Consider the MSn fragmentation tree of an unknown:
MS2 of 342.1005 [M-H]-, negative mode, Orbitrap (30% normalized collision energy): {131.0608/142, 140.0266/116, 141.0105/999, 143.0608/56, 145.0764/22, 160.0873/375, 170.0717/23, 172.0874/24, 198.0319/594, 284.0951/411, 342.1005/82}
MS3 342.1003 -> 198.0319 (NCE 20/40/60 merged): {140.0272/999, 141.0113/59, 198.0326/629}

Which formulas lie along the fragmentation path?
C18H17ClN3O2- -(C9H8N2)-> C9H9ClNO2-
FORMULA: C18H18ClN3O2
SMILES: c1cc(OCC(=O)NCCc2nc3ccccc3[nH]2)c(C)cc1Cl
NAME: N-[2-(1H-benzimidazol-2-yl)ethyl]-2-(4-chloro-2-methylphenoxy)acetamide
